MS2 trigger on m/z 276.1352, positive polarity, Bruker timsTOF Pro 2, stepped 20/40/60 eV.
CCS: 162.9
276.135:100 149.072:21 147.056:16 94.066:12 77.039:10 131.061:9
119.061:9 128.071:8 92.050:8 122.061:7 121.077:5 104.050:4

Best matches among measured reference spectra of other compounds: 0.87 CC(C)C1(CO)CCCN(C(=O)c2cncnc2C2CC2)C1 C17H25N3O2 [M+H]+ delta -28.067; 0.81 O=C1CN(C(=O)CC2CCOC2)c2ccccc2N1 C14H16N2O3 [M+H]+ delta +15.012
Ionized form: [M+H]+
Which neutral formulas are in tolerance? C13H22ClNO3 (-3.3 ppm), C14H17N3O3 (+3.4 ppm), C12H14FN7 (-5.6 ppm), C14H20ClF2N (+9.8 ppm); 18 CHNOPSFCl formulas within 10 ppm
Identify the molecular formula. C14H17N3O3
Molecular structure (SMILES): O=C(O)C1CCCN(C(=O)c2cncnc2C2CC2)C1
